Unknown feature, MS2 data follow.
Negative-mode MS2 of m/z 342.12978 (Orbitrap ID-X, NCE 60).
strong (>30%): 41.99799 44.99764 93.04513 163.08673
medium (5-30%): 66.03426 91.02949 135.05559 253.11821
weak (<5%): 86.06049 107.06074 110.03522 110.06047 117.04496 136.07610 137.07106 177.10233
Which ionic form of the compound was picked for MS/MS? [M+HCOO]-
Which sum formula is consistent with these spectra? C13H19N3O5
What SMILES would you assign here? CC(C)C(=O)Nc1ccn(C2CC(O)C(CO)O2)c(=O)n1
